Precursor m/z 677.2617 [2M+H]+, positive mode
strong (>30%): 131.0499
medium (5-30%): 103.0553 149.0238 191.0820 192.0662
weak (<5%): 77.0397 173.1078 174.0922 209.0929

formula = C19H18N2O4
smiles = O=C1CC(c2ccccc2)N(C(=O)c2ccc(C(=O)O)cc2)CCN1
instrument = Bruker timsTOF Pro 2
collision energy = 60 eV
ccs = 259.1
